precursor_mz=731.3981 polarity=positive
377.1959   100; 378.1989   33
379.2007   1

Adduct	[2M+Na]+
Neutral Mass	354.2056
Formula	C20H26N4O2
Precursor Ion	C40H52N8NaO4+
Fragments	377.1959 C20H26N4NaO2+
Instrument	Bruker timsTOF Pro 2
Collision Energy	40 eV
Ccs	277.1
